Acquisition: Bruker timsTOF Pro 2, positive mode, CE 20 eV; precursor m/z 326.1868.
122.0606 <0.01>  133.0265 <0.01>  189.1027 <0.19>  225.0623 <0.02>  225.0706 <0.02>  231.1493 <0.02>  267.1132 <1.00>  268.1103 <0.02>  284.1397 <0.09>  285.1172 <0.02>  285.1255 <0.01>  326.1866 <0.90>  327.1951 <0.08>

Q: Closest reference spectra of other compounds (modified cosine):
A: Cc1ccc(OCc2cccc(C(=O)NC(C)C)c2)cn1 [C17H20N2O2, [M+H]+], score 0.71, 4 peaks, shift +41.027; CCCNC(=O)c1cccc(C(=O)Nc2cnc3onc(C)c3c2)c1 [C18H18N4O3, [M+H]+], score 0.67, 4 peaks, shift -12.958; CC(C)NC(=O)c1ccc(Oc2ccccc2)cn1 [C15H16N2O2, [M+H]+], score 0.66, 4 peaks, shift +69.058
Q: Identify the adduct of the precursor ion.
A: [M+H]+
Q: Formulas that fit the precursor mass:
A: C12H23N9S (-0.6 ppm), C14H26F3N3S (-1.3 ppm), C19H23N3O2 (+1.5 ppm); 27 CHNOPSFCl formulas within 10 ppm
Q: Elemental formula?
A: C19H23N3O2
Q: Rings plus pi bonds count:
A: 10
Q: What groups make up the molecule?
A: amide; benzene ring; pyridine
Q: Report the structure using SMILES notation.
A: CCCNC(=O)c1cccc(C(=O)N(c2cccnc2)C(C)C)c1
